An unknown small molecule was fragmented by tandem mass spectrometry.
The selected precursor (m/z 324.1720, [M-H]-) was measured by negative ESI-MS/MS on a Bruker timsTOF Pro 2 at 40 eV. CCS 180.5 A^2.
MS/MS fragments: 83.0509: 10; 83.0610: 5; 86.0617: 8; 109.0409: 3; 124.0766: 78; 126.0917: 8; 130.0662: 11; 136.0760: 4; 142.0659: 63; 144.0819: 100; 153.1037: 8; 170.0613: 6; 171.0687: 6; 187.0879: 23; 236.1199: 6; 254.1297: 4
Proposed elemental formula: C19H23N3O2. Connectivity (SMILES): CCCc1nc(C)c(CNC(=O)Cc2c[nH]c3c(C)cccc23)o1.
